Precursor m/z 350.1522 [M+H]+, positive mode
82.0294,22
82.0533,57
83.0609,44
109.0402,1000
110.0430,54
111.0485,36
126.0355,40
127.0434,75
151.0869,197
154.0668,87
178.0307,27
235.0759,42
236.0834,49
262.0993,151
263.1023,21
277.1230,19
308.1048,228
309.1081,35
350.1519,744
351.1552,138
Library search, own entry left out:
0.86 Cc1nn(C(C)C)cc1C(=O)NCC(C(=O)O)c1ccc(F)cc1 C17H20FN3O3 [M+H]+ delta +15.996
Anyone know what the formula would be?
C17H20FN3O4
Main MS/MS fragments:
308.1048 C14H15FN3O4+; 262.0993 C13H13FN3O2+; 236.0834 C11H11FN3O2+; 154.0668 C8H9FNO+; 151.0869 C8H11N2O+; 127.0434 C6H6FNO+; 83.0609 C4H7N2+; 82.0533 C4H6N2+
Predicted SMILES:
Cc1nn(C(C)C)cc1C(=O)Nc1ccc(OC(C)C(=O)O)c(F)c1
Library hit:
2-{2-fluoro-4-[3-methyl-1-(propan-2-yl)-1H-pyrazole-4-amido]phenoxy}propanoic acid
Instrument:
Bruker timsTOF Pro 2
Which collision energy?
20/40/60 eV combined
CCS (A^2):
180.9
